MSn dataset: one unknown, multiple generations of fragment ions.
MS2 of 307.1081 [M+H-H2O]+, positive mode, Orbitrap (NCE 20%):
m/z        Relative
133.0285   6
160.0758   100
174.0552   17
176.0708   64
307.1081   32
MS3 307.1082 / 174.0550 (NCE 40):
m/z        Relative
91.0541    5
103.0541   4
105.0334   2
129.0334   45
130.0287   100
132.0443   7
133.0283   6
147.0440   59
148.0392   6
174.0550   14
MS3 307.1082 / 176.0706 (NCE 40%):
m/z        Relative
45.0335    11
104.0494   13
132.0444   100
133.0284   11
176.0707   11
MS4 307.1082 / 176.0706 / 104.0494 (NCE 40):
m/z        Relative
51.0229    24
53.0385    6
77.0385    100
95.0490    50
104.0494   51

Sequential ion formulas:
C18H15N2O3+, minus C8H7NO gives C10H8NO2+
C18H15N2O3+, minus C8H5NO gives C10H10NO2+, minus C3H4O2 gives C7H6N+
{"formula": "C18H16N2O4", "smiles": "O=C1c2ccccc2C(O)N1CCN1C(=O)c2ccccc2C1O", "name": "2,2'-ethane-1,2-diylbis(3-hydroxy-2,3-dihydro-1H-isoindol-1-one)"}
